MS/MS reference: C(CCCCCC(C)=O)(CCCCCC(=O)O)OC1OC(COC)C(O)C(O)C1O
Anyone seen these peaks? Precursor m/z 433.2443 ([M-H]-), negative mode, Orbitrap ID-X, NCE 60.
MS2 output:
{55.0185 = 6.9 C3H3O-, 57.0341 = 10.4 C3H5O-, 58.0055 = 7.6 C2H2O2-, 59.0134 = 100.0 C2H3O2-, 71.0133 = 29.5 C3H3O2-, 73.0290 = 10.7 C3H5O2-, 83.0134 = 10.1 C4H3O2-, 99.0811 = 6.6 C6H11O-, 211.1691 = 6.7 C13H23O2-, 239.1640 = 16.6 C14H23O3-, 257.1743 = 28.9 C14H25O4-}
